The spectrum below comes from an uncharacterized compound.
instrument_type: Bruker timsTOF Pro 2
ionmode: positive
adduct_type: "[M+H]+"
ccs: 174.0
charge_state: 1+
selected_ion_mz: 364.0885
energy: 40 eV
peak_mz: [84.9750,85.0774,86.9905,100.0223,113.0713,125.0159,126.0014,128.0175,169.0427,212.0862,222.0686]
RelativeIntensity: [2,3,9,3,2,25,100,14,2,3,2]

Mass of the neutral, [M+H]+ basis: 364.0885 - 1.0073 = 363.0812 Da
Of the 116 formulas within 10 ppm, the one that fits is C17H18ClN3O2S (+1.1 ppm, RDBE 10).
Proposed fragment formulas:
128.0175 C5H6NOS+, loss of C12H13ClN2O
126.0014 C5H4NOS+, loss of C12H15ClN2O
125.0159 C7H6Cl+, loss of C10H13N3O2S; chlorobenzyl
85.0774 C4H9N2+, loss of C13H10ClNO2S
Substructure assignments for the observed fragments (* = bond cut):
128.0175 *C(=O)c1csnc1C
126.0014 *C(=O)c1csnc1C
125.0159 *Cc1cccc(Cl)c1
85.0774 *N1CCN(*)CC1
It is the C17H18ClN3O2S compound drawn as Cc1nscc1C(=O)N1CCN(C(=O)Cc2cccc(Cl)c2)CC1.
